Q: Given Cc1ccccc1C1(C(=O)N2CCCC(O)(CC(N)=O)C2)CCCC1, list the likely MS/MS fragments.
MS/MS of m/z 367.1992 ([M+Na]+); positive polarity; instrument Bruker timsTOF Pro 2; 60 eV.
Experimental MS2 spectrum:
mz	relative abundance	assignment
68.0489	64	C4H6N+
77.0372	70
77.0396	160	C6H5+
79.0564	59	C6H7+
91.0542	38	C7H7+
103.0497	51
103.0528	126
103.0553	352	C8H7+
127.0889	49	C6H11N2O+
129.0517	67
130.0667	999	C9H8N+
131.0329	49
136.0369	39	C5H7NNaO2+
145.0624	38	C8H10NaO+
154.1242	109	C9H16NO+
157.0859	75
158.0618	631	C10H8NO+
230.0858	54
242.0851	84	C14H12NO3+
